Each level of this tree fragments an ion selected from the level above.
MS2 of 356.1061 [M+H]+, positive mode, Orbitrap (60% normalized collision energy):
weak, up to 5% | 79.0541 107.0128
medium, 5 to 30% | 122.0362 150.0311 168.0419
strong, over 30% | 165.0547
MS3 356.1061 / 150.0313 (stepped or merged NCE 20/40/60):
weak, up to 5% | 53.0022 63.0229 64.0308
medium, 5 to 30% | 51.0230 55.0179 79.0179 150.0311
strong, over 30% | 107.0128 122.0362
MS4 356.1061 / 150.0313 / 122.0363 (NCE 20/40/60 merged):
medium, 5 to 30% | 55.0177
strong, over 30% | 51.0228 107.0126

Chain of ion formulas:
C18H18N3O3S+, minus C10H12N3S gives C8H6O3+, minus CO gives C7H6O2+
formula: C18H17N3O3S
smiles: COc1cccc(OC)c1C(=O)Nc1nnc(-c2ccccc2C)s1
